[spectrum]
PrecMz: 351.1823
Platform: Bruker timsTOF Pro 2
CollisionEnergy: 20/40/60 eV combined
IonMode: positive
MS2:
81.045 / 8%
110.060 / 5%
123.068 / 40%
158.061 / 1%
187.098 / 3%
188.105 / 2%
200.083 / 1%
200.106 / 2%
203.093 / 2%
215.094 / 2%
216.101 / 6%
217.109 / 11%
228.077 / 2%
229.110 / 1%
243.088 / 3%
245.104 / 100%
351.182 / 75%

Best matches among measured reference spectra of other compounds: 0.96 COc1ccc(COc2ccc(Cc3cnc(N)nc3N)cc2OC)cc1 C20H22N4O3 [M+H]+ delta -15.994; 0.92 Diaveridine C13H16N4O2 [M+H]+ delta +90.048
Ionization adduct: [M+H]+
Neutral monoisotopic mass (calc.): 350.1743
Which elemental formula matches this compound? C20H22N4O2
Peak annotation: 245.104 C12H13N4O2+, 217.109 C11H13N4O+, 187.098 C10H11N4+, 123.068 C5H7N4+
Propose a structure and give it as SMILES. COc1cc(Cc2cnc(N)nc2N)ccc1OCc1ccc(C)cc1
